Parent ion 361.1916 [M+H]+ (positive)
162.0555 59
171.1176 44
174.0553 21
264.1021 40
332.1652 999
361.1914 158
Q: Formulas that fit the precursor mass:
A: C23H24N2O2 (+1.5 ppm), C22H29ClO2 (-3.6 ppm), C12H30ClFN6OS (-8.6 ppm); 59 CHNOPSFCl formulas within 10 ppm
Q: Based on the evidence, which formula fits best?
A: C23H24N2O2
Q: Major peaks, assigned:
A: 332.1652 C22H22NO2+; 264.1021 C17H14NO2+; 171.1176 C13H15+; 162.0555 C9H8NO2+
Q: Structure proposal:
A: O=C1NCC(C(=O)N2CC(c3ccccc3)C3CCCC32)c2ccccc21
Q: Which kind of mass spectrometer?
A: Bruker timsTOF Pro 2
Q: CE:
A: 20 eV
Q: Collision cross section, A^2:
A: 184.9
